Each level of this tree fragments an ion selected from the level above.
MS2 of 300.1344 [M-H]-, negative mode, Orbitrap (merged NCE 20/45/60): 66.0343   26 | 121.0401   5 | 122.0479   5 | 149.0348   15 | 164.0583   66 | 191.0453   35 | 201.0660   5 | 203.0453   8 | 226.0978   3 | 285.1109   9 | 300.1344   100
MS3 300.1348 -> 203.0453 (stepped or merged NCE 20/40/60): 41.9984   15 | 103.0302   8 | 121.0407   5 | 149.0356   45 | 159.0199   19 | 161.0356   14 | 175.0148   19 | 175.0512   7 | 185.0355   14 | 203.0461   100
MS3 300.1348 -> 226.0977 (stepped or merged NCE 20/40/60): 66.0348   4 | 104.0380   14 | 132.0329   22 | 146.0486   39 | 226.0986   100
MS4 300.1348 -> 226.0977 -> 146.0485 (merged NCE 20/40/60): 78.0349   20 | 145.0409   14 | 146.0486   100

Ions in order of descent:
C16H18N3O3- -(C6H11N)-> C10H7N2O3-
C16H18N3O3- -(C3H6O2)-> C13H12N3O- -(C5H6N)-> C8H6N2O-
{"formula": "C16H19N3O3", "smiles": "COc1ccc(NC(C)=O)cc1NC(=O)CCn1cccc1"}
